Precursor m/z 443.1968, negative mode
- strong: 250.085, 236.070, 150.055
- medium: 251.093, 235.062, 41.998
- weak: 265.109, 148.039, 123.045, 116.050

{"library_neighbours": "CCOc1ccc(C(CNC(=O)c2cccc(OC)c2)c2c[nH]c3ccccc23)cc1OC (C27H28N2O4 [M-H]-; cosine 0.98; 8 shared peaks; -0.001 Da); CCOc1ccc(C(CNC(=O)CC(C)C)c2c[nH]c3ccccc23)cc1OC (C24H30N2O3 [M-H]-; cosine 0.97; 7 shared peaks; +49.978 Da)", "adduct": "[M-H]-", "formula": "C27H28N2O4", "diagnostic_ions": "41.998 = cyanate", "smiles": "CCOc1ccc(C(CNC(=O)c2ccc(OC)cc2)c2c[nH]c3ccccc23)cc1OC", "instrument": "Orbitrap ID-X", "collision_energy": "45% (normalized)"}
